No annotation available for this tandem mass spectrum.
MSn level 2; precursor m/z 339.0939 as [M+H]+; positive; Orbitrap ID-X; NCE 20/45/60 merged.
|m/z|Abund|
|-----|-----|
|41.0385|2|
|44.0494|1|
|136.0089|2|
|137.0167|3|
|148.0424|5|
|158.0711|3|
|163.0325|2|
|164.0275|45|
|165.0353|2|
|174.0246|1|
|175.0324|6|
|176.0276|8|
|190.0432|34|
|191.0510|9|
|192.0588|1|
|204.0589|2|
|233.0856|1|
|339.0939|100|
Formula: C14H18N4O2S2
Smiles: CN(CC1CN(c2ncnc3ccsc23)C1)S(=O)(=O)C1CC1
Name: N-methyl-N-[(1-{thieno[3,2-d]pyrimidin-4-yl}azetidin-3-yl)methyl]cyclopropanesulfonamide
